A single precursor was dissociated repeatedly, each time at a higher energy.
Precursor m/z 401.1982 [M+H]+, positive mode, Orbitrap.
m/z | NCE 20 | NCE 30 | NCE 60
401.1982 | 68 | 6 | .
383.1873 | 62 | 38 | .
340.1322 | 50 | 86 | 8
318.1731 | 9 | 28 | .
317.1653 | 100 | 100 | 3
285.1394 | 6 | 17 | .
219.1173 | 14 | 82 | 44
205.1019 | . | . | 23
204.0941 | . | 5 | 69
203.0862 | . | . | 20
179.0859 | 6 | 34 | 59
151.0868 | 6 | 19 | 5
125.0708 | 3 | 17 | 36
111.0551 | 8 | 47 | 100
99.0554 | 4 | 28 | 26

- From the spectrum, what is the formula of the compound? C24H24N4O2
- What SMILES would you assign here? Cc1[nH]nc2c1C(c1cc(CO)cc(-c3ccccc3)c1)(C(C)C)C(C#N)=C(N)O2
- Putative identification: SHIN1
